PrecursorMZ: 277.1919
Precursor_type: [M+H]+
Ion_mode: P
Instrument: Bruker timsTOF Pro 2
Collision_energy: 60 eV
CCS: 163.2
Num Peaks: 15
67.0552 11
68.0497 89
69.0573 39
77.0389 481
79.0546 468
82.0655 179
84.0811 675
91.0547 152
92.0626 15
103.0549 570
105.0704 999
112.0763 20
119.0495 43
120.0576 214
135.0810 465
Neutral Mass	276.1838
Precursor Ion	C16H25N2O2+
Diagnostic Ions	91.0547 = benzyl/tropylium, 77.0389 = phenyl
Formula	C16H24N2O2
Smiles	COc1ccccc1CCN(C)C(=O)C1(C)CCNC1
Name	N-[2-(2-methoxyphenyl)ethyl]-N,3-dimethylpyrrolidine-3-carboxamide
